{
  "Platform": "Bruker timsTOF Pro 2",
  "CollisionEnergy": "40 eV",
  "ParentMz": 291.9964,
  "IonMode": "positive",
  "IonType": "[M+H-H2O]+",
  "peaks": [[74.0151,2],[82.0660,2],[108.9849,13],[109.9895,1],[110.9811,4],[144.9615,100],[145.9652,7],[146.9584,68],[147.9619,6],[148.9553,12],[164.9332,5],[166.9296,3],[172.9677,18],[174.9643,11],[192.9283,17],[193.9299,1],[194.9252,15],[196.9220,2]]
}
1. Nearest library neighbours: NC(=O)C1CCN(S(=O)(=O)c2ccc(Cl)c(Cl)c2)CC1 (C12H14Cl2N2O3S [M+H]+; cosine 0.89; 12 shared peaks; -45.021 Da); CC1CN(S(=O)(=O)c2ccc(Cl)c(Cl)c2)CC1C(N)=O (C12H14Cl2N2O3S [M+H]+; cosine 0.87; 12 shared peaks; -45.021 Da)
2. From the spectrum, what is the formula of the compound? C11H13Cl2NO3S
3. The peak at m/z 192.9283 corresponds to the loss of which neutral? C5H9NO
4. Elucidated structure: CN(C1(CO)CC1)S(=O)(=O)c1cc(Cl)cc(Cl)c1
5. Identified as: 3,5-dichloro-N-[1-(hydroxymethyl)cyclopropyl]-N-methylbenzene-1-sulfonamide
